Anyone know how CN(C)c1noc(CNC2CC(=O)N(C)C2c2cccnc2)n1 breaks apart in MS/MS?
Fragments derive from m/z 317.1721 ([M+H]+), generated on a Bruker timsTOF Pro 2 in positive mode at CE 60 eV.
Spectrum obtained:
91.055 | 499; 92.052 | 245; 117.058 | 1000 (C8H7N+); 118.065 | 859 (C8H8N+); 131.062 | 304 (C8H7N2+); 132.069 | 364 (C8H8N2+); 145.077 | 419 (C9H9N2+); 175.088 | 206 (C10H11N2O+)
CCS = 174.4
